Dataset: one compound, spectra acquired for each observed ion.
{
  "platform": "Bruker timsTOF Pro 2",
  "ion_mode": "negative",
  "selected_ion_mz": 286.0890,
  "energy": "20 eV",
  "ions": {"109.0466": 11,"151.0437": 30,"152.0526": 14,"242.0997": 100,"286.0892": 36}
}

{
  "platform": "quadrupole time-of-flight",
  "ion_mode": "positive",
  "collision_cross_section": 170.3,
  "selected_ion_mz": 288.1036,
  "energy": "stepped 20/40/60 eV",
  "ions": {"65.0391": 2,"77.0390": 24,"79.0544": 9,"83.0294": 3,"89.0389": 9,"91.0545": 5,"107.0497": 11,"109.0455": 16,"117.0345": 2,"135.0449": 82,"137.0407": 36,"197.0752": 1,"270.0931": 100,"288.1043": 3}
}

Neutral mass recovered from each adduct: 287.0963 from 286.0890 as [M-H]-, 287.0963 from 288.1036 as [M+H]+.
Q: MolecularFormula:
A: C16H14FNO3
Q: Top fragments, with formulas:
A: from the [M-H]- precursor, 242.0997 C15H13FNO-, 152.0526 C8H7FNO-, 151.0437 C8H6FNO-, 109.0466 C7H6F-
Q: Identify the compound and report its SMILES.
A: Cc1ccc(C(=O)NCc2cccc(C(=O)O)c2)cc1F
